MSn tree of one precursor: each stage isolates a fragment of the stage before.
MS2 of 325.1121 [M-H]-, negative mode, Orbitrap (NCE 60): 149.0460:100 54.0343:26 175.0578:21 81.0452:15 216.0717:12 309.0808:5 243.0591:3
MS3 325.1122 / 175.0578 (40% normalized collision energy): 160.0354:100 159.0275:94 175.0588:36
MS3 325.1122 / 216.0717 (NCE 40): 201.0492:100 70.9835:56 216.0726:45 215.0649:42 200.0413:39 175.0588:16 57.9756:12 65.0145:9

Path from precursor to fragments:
C17H17N4OS-, minus C5H5N2O gives C12H12N2S-
From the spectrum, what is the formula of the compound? C17H18N4OS
Proposed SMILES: CC(C)c1ccc(-c2csc(NC(=O)c3ccnn3C)n2)cc1
